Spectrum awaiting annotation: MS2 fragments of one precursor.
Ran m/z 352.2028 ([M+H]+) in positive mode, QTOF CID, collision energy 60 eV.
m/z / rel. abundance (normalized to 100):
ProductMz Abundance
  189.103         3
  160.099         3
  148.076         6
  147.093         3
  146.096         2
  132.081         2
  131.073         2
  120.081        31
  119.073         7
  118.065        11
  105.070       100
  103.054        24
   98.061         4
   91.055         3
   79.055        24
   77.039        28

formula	C21H25N3O2
groups	amide, aniline nitrogen, benzene ring, piperazine
smiles	CC(c1ccccc1)N(C)C(=O)C(=O)N1CCN(c2ccccc2)CC1
name	N-methyl-2-oxo-N-(1-phenylethyl)-2-(4-phenylpiperazin-1-yl)acetamide
